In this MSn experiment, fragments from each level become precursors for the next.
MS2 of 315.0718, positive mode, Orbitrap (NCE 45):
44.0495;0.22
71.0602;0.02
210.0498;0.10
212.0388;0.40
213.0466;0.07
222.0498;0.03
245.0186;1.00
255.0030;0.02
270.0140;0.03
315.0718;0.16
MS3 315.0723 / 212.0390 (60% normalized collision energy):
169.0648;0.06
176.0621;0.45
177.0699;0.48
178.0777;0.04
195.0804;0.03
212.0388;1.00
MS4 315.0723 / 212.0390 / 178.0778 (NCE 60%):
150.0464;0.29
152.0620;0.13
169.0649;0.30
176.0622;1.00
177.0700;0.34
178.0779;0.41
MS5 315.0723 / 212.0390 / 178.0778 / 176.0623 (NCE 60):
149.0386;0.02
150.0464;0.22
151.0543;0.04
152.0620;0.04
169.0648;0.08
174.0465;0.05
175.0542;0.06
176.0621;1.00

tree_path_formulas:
C17H16ClN2S+, minus C3H7N2S gives C14H9Cl+
adduct: [M+H]+
formula: C17H15ClN2S
smiles: c1cccc2c1CSc1ccc(Cl)cc1C2C1=NCCN1
